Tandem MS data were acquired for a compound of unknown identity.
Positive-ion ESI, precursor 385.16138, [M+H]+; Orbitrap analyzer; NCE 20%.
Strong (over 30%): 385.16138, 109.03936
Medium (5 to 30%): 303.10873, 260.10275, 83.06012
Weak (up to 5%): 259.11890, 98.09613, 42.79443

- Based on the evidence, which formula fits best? C18H20N6O4
- What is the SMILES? c1(-c2ccon2)ocnc1C(=O)N1CCC(CNC(=O)c2cnn(C)c2)CC1
